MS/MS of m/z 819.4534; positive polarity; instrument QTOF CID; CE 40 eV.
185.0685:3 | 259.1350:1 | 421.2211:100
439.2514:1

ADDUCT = [2M+Na]+
FORMULA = C22H30N4O3
FRAGMENTS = 421.2211 C22H30N4NaO3+
SMILES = CCOc1ccc(-c2noc(CCC(=O)N3CCC4(CCNCC4)CC3)n2)cc1
